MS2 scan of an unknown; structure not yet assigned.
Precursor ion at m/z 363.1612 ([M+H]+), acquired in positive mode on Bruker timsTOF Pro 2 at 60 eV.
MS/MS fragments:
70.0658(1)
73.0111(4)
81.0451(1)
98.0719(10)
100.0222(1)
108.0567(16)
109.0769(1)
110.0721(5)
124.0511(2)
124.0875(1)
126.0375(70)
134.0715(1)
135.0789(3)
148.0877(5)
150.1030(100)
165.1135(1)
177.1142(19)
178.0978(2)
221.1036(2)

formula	C16H22N6O2S
rdbe	9
smiles	Cc1csc(C(C)NC(=O)NC2CCCN(c3ccn(C)n3)C2=O)n1
